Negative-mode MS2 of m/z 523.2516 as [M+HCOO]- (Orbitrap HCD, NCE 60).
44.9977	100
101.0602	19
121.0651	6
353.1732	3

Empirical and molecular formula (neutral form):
C27H36F2O5
Major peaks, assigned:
101.0602 C5H9O2-; 44.9977 CHO2-
State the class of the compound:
Lipids and lipid-like molecules > Steroids and steroid derivatives > Pregnane steroids
Deduced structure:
CCCCC(=O)OCC(=O)C1C(C)CC2C3CC(F)C4=CC(=O)C=CC4(C)C3(F)C(O)CC21C
Proposed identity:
diflucortolone valerate
